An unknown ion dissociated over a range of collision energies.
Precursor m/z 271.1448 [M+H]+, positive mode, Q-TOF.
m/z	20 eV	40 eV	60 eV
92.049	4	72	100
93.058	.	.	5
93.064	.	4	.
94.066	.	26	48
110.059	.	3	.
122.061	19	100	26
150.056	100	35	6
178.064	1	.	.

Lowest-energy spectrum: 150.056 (C8H8NO2+) on top. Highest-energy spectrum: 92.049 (C6H6N+) on top.
{"fragments": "150.056 C8H8NO2+, 122.061 C7H8NO+, 94.066 C6H8N+, 92.049 C6H6N+", "formula": "C16H18N2O2", "smiles": "CCN(C(=O)Cn1cccc(C)c1=O)c1ccccc1"}
